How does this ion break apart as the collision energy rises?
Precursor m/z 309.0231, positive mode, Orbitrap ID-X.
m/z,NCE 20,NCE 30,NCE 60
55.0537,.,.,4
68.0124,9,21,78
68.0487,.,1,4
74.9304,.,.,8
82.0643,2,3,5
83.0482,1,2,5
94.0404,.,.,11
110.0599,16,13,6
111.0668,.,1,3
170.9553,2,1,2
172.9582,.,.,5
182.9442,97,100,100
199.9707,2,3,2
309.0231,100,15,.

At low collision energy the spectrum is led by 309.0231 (C13H14BrN2O2+); at high energy, 182.9442 (C7H4BrO+) takes over.
{"adduct": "[M+H]+", "formula": "C13H13BrN2O2", "smiles": "c1cccc(Br)c1C(=O)NNC1=CC(=O)CCC1"}
